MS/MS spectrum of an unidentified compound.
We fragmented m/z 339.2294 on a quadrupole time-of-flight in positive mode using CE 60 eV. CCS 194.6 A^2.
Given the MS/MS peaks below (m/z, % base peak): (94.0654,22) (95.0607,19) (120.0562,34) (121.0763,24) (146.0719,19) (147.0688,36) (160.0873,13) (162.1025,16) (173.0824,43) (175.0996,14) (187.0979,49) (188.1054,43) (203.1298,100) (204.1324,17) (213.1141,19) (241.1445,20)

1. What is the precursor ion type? [M+H]+
2. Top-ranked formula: C19H26N6
3. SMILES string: Cc1n[nH]cc1C1CCN(c2nccn3nc(C(C)(C)C)cc23)CC1
